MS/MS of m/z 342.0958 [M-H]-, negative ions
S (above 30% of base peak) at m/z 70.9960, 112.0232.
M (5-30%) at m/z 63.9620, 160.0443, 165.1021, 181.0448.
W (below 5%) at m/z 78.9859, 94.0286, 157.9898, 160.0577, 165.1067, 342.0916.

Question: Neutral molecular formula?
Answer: C14H21N3O3S2
Question: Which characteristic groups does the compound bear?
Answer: amide; sulfone; tertiary amine; pyrrolidine; thiazole
Question: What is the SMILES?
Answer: Cc1nc(C)c(C(=O)NC2CS(=O)(=O)CC2N2CCCC2)s1
Question: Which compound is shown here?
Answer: N-[1,1-dioxo-4-(pyrrolidin-1-yl)-1lambda6-thiolan-3-yl]-2,4-dimethyl-1,3-thiazole-5-carboxamide
Question: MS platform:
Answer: Bruker timsTOF Pro 2
Question: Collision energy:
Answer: 40 eV
Question: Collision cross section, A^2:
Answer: 181.2
